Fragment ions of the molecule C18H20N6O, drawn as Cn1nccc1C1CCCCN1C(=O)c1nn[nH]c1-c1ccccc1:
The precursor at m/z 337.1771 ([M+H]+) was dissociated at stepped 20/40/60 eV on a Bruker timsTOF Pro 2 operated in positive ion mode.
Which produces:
strong (>30%): 84.082 [C5H10N+] 149.108 [C9H13N2+] 172.051 [C9H6N3O+] 255.125 [C14H15N4O+] 309.172 337.178 [C18H21N6O+]
medium (5-30%): 83.061 [C4H7N2+] 89.039 91.055 94.065 [C6H8N+] 95.061 [C5H7N2+] 104.050 [C7H6N+] 116.050 [C8H6N+] 118.066 [C8H8N+] 121.077 [C7H9N2+] 122.084 [C7H10N2+] 166.134 [C9H16N3+] 192.114 [C10H14N3O+] 264.150 292.145
CCS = 181.9
